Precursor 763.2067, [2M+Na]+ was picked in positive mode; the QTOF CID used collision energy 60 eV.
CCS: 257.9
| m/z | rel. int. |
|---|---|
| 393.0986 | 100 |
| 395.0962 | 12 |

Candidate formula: C20H19ClN2O3
